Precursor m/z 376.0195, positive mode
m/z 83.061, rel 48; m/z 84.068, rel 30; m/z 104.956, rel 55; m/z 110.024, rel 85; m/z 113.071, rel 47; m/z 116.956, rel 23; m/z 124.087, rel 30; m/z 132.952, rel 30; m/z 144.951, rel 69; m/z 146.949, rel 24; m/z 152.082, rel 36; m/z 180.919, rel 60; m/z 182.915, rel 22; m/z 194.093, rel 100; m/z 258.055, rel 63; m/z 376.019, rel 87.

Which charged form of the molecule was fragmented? [M+H]+
Formulas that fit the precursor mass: C8H15Cl2F3N3O4P (-1.9 ppm), C13H14ClN3O4S2 (+2.1 ppm), C11H16ClFNO6PS (+3.7 ppm), C10H5F3N7O4P (+7.9 ppm); 169 CHNOPSFCl formulas within 10 ppm
What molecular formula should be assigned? C13H14ClN3O4S2
Which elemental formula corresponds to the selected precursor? C13H15ClN3O4S2+
Fragment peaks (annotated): 258.055 C9H12N3O4S+; 194.093 C9H12N3O2+; 180.919 C4H2ClO2S2+; 152.082 C7H10N3O+; 124.087 C6H10N3+; 113.071 C5H9N2O+; 110.024 C5H4NO2+; 83.061 C4H7N2+
Structure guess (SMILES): N1(S(=O)(=O)c2ccc(Cl)s2)CCN(C(=O)c2cc(C)on2)CC1
Proposed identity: 1-[(5-chlorothiophen-2-yl)sulfonyl]-4-(5-methyl-1,2-oxazole-3-carbonyl)piperazine
MS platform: Bruker timsTOF Pro 2
Collision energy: 20/40/60 eV combined
CCS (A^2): 180.4
